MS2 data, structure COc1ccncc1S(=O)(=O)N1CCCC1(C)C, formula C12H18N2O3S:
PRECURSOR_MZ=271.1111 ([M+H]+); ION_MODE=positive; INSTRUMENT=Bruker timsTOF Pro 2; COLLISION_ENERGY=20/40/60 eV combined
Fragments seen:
78.0344 5, 79.0420 8, 80.0500 13, 82.0294 6, 83.0860 2, 98.0970 6, 108.0448 18, 110.0603 4, 126.0553 3, 157.0071 5, 157.9909 2, 172.0066 3, 174.0224 6, 189.0333 17, 271.1119 100
